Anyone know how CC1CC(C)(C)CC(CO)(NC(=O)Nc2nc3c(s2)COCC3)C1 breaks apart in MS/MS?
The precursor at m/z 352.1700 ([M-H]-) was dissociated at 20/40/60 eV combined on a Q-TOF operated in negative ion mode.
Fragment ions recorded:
- LARGE, above 30% of base peak: 125.0181 155.0287 196.1345
- MEDIUM, 5-30%: 83.9922 352.1701
- SMALL, below 5%: 322.1598
Ion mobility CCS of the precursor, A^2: 190.1
